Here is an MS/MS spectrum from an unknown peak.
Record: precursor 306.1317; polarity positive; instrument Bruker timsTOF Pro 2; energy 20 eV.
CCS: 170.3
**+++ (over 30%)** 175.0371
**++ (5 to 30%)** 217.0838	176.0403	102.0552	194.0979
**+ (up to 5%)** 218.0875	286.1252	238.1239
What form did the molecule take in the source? [M+H]+. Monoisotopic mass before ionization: 305.1239. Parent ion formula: C14H19F3NO3+. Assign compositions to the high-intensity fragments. 217.0838 C11H12F3O+, 175.0371 C8H6F3O+, 102.0552 C4H8NO2+. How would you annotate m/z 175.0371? C8H6F3O+. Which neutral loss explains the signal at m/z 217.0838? C3H7NO2. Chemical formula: C14H18F3NO3. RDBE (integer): 5. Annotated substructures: amide; methoxy; benzene ring; trifluoromethyl. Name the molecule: 2-methoxy-N-{[4-(propan-2-yloxy)-2-(trifluoromethyl)phenyl]methyl}acetamide. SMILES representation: COCC(=O)NCc1ccc(OC(C)C)cc1C(F)(F)F.
